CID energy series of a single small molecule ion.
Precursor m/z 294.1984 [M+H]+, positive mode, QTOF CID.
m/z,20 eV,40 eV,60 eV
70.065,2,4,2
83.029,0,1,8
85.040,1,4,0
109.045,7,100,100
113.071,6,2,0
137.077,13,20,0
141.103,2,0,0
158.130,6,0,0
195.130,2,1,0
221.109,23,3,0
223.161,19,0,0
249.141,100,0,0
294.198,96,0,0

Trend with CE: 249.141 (C14H18FN2O+) dominant early, 109.045 (C7H6F+) dominant late.
formula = C16H24FN3O
smiles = C1CN(C(=O)NCC)CC1NCC(C)c1ccc(F)cc1
